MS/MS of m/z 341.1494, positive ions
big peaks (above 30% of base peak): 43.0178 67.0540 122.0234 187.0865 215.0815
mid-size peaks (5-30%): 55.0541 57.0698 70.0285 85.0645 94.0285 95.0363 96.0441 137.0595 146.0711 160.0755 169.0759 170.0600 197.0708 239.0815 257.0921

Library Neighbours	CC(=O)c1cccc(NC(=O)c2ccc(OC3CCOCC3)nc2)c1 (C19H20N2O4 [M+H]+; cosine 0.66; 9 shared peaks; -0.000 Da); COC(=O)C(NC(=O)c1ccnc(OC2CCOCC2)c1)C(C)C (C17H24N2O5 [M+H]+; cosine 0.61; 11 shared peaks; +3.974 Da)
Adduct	[M+H]+
Candidate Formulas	C19H20N2O4 (-0.5 ppm), C13H21N6O3P (+2.5 ppm), C13H26Cl2N4O2 (-3.4 ppm), C12H17FN8O3 (+4.0 ppm); 30 CHNOPSFCl formulas within 5 ppm
Formula	C19H20N2O4
Fragments	215.0815 C12H11N2O2+; 187.0865 C11H11N2O+; 122.0234 C6H4NO2+; 67.0540 C5H7+; 43.0178 C2H3O+
Diagnostic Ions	57.0698 = butyl cation
Groups	amide, ketone, benzene ring, pyridine
Smiles	CC(=O)c1ccc(NC(=O)c2ccnc(OC3CCOCC3)c2)cc1
Instrument	Orbitrap ID-X
Collision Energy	60% (normalized)
